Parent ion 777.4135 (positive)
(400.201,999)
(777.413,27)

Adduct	[2M+Na]+
Formula	C20H28FN3O3
Instrument	Bruker timsTOF Pro 2
Collision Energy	20 eV
Ccs	273.8
